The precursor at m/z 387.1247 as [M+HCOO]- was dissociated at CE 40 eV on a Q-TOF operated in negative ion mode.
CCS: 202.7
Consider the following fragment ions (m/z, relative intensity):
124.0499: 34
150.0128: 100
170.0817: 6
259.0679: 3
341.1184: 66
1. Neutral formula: C16H18N6OS
2. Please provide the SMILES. Cn1cc(C(=O)NCC2CCCN2c2ncnc3sccc23)cn1
3. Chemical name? 1-methyl-N-[(1-{thieno[2,3-d]pyrimidin-4-yl}pyrrolidin-2-yl)methyl]-1H-pyrazole-4-carboxamide
